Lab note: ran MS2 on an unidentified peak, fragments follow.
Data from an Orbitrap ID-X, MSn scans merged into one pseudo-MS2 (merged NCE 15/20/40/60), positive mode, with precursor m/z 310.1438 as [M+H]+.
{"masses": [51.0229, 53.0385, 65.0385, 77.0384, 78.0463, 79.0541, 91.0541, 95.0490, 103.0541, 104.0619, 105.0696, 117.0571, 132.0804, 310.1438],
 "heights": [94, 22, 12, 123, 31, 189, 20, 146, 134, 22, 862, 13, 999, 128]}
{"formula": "C19H19NO3", "smiles": "O=C(CCN1Cc2ccccc2C1)c1ccc2c(c1)OCCO2"}
